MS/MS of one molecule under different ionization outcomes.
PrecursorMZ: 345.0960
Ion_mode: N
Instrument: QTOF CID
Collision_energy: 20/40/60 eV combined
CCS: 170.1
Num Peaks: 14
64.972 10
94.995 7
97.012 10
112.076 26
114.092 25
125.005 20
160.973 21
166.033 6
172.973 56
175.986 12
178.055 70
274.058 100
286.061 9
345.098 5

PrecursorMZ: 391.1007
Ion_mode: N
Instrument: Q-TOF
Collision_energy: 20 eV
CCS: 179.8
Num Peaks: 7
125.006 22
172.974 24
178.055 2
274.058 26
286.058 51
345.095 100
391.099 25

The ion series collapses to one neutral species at 346.1033 from 345.0960 as [M-H]-, 346.1025 from 391.1007 as [M+HCOO]-.
1. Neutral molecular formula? C14H22N2O4S2
2. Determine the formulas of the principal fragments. from the [M+HCOO]- precursor, 345.095 C14H21N2O4S2-; 286.058 C12H16NO3S2-; 274.058 C11H16NO3S2-; 172.974 C6H5O2S2-
3. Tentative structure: CC(=O)NCCc1ccc(S(=O)(=O)N2CC(C)C(CO)C2)s1
